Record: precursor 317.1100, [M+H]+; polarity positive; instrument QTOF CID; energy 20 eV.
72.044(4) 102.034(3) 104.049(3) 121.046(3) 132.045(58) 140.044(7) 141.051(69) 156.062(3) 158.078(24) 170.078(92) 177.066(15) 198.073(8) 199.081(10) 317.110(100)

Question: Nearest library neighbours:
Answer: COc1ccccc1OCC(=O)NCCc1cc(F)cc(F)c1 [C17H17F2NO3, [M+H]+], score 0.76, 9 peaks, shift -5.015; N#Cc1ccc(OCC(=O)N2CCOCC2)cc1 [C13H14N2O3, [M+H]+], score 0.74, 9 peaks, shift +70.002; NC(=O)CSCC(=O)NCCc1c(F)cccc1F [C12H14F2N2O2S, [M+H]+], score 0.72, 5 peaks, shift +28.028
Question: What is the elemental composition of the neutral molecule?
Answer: C17H14F2N2O2
Question: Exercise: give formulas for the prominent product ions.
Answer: 199.081 C10H11F2NO+; 198.073 C10H10F2NO+; 177.066 C9H9N2O2+; 170.078 C9H10F2N+; 158.078 C8H10F2N+; 141.051 C8H7F2+; 140.044 C8H6F2+; 132.045 C8H6NO+
Question: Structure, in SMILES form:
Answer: N#Cc1ccc(OCC(=O)NCCc2cc(F)cc(F)c2)cc1
